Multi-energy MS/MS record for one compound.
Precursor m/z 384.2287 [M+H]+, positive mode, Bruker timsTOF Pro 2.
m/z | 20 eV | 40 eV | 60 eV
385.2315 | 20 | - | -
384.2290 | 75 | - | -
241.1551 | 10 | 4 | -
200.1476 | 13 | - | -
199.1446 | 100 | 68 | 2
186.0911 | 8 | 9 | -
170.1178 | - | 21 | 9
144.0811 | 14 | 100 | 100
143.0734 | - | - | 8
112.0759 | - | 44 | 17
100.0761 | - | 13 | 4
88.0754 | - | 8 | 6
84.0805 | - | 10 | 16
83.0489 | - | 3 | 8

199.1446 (C10H19N2O2+) is most intense at low collision energy but is overtaken by 144.0811 (C10H10N+) at high collision energy.
1. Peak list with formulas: 199.1446 C10H19N2O2+; 170.1178 C9H16NO2+; 144.0811 C10H10N+; 112.0759 C6H10NO+; 100.0761 C5H10NO+; 84.0805 C5H10N+
2. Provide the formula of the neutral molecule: C22H29N3O3
3. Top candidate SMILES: N1(C(=O)CCc2c[nH]c3ccc(C)cc23)CC(C)C(C(=O)N2CCOCC2)C1
4. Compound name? rac-3-(5-methyl-1H-indol-3-yl)-1-[(3R,4R)-3-methyl-4-(morpholine-4-carbonyl)pyrrolidin-1-yl]propan-1-one
